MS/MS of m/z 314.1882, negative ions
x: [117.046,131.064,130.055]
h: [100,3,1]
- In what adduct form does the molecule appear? [M-H]-
- Which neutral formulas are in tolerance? C18H25N3O2 (+2.5 ppm), C17H30ClNO2 (-3.3 ppm), C15H29ClF3N (+4.5 ppm); 18 CHNOPSFCl formulas within 10 ppm
- What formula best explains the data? C18H25N3O2
- Main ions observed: 117.046 C7H5N2-
- Resolved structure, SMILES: CCCn1c(CNC2CCCC(C(=O)O)C2)nc2ccccc21
- Which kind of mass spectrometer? Bruker timsTOF Pro 2
- Collision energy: 60 eV
- Collision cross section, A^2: 178.7
